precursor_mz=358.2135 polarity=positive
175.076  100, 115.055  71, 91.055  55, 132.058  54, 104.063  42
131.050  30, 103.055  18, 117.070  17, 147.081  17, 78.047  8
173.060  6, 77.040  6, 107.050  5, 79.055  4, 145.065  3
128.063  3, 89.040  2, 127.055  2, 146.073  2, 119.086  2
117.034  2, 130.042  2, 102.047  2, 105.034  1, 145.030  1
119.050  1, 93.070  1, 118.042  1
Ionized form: [M+H]+. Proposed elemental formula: C20H27N3O3. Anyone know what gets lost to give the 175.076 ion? C9H17N3O. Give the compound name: (3aR,7aS)-5-(3-cyclopropyl-4-methoxybenzoyl)-1-(propan-2-yl)-octahydro-1H-imidazo[4,5-c]pyridin-2-one. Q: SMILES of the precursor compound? COc1ccc(C(=O)N2CCC3C(C2)NC(=O)N3C(C)C)cc1C1CC1. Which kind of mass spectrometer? Bruker timsTOF Pro 2. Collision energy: 60 eV. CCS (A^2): 186.8.
